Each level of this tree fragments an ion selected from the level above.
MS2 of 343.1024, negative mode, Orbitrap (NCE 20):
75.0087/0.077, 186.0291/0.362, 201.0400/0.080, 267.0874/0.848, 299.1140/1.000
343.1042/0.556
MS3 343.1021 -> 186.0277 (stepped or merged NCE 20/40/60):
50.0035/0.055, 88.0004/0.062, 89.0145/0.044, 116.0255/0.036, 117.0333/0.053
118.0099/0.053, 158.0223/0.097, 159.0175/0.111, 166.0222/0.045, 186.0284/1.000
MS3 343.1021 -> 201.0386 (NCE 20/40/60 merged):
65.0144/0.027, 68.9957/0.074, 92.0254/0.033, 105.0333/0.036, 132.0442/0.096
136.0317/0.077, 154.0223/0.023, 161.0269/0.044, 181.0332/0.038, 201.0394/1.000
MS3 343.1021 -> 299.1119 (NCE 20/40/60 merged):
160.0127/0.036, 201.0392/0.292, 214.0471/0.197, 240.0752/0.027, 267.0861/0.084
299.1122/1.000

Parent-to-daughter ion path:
C14H14F3N4O3- -(C7H11NO3)-> C7H3F3N3-
C14H14F3N4O3- -(C7H10O3)-> C7H4F3N4-
C14H14F3N4O3- -(CO2)-> C13H14F3N4O-
1. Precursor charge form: [M-H]-
2. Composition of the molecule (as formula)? C14H15F3N4O3
3. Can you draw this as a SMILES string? n1c(C(F)(F)F)cc2c(N3CCC(COC)(C(=O)O)C3)nccn12
